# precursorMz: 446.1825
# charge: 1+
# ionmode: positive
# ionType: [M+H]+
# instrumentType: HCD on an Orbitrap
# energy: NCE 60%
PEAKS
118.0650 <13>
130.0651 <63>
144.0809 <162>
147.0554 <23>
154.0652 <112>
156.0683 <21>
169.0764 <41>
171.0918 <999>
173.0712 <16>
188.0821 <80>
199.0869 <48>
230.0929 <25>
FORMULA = C24H23N5O4
CLASS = Organoheterocyclic compounds > Diazanaphthalenes > Benzodiazines
SMILES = n1c2n(c(=O)c3ccccc13)C(CC1(O)c3ccccc3N3C(=O)C(C)NC31)C(=O)NC2C
NAME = Fumiquinazoline a
REPORTED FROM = Aspergillus fumigatus
